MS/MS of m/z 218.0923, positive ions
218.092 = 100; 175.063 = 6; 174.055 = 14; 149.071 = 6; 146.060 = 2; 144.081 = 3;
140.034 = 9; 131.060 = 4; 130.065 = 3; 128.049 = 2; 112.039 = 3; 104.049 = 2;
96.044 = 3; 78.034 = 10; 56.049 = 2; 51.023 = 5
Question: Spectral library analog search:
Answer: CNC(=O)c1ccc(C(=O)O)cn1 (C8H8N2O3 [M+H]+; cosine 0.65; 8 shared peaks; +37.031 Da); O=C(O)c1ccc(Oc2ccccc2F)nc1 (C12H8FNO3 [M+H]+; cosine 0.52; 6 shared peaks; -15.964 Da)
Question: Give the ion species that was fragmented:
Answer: [M+H]+
Question: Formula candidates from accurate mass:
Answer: C11H11N3O2 (-0.5 ppm), C6H12ClN7 (+3.5 ppm), C6H14F3N3S (-4.7 ppm); 4 CHNOPSFCl formulas within 5 ppm
Question: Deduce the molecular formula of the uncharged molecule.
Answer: C11H11N3O2
Question: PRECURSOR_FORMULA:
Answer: C11H12N3O2+
Question: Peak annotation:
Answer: 96.044 C5H6NO+; 78.034 C5H4N+
Question: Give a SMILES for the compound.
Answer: Cc1cc(C)n(-c2ccc(C(=O)O)cn2)n1
Question: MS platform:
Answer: Orbitrap ID-X, MSn scans merged into one pseudo-MS2
Question: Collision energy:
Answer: NCE 20/40/45/60 merged
